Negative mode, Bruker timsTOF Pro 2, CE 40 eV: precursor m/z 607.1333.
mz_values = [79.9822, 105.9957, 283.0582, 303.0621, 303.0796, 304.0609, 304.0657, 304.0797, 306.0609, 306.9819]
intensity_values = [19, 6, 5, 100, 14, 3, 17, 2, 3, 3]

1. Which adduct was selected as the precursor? [2M-H]-
2. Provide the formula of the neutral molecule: C12H14F2N2O3S
3. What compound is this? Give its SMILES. NS(=O)(=O)CCNC(=O)C1CC1c1cc(F)ccc1F
